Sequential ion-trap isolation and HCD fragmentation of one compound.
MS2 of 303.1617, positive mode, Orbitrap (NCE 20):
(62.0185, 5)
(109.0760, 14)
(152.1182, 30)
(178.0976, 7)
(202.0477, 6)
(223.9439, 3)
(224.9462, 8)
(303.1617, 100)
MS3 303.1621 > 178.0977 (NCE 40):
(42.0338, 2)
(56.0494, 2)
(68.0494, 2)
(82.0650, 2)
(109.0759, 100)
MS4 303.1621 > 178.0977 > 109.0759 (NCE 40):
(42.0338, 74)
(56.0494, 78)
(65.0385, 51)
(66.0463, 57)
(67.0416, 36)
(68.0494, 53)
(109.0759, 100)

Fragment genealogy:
C16H20FN4O+ -(C7H8FN)-> C9H12N3O+ -(C3H3NO)-> C6H9N2+
{"adduct": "[M+H]+", "formula": "C16H19FN4O", "smiles": "Cn1ncc2c1CCCN(C(=O)NCc1ccc(F)cc1)C2"}
